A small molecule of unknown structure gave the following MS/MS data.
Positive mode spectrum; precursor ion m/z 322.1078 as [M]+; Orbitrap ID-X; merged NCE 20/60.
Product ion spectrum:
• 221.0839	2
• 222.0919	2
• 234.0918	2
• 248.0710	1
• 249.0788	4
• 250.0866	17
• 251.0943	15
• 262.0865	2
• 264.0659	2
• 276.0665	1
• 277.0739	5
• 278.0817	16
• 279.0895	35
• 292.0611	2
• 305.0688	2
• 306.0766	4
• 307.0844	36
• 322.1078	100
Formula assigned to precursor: C19H16NO4+. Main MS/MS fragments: 307.0844 C18H13NO4+; 279.0895 C17H13NO3+; 250.0866 C16H12NO2+. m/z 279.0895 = C17H13NO3+. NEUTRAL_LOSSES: CH3 (a methyl radical) to 307.0844. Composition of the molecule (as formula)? C19H16NO4+. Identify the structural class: Protoberberine alkaloids and derivatives. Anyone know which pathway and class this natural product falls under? Alkaloids > Tyrosine alkaloids. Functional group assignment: phenol; methoxy; benzene ring; pyridine. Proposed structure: COc1cc2c(cc1O)CC[n+]1cc3c4c(ccc3cc1-2)OCO4. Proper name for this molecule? Groenlandicine. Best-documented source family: Ranunculaceae.
